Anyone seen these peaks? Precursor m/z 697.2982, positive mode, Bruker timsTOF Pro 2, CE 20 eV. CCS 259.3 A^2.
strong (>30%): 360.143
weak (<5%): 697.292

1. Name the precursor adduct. [2M+Na]+
2. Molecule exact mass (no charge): 337.1539
3. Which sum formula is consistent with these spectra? C18H19N5O2
4. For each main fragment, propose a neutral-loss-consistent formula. 360.143 C18H19N5NaO2+
